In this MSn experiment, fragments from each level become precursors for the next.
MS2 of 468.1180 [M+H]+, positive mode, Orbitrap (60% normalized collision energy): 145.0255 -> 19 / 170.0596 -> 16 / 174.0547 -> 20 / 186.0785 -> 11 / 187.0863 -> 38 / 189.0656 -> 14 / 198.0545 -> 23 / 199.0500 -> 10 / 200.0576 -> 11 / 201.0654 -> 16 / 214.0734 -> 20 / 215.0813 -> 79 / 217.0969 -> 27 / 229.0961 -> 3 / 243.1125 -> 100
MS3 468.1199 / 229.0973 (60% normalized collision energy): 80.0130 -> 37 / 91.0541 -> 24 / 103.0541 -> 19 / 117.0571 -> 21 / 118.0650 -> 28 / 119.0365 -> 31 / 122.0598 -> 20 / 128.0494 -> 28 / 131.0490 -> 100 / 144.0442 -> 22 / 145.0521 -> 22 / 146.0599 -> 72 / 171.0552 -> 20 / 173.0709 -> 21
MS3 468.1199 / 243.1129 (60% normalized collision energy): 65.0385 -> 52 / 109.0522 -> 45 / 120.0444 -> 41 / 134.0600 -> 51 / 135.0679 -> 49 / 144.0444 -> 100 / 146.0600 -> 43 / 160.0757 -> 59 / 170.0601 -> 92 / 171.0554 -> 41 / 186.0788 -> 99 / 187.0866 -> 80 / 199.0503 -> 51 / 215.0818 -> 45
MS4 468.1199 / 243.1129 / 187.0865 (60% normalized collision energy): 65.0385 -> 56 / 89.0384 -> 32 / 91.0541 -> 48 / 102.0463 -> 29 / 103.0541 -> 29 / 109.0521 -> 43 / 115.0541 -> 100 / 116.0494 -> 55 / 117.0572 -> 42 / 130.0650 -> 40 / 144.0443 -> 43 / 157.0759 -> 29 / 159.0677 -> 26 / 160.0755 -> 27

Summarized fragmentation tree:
C21H21F3N3O4S+, minus C8H8F3NO2S gives C13H13N2O2+
C21H21F3N3O4S+, minus C7H6F3NO2S gives C14H15N2O2+, minus C3H4O gives C11H11N2O+
formula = C21H20F3N3O4S
smiles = CCOc1ccc(-c2ccc(=O)n(CCNS(=O)(=O)c3ccccc3C(F)(F)F)n2)cc1
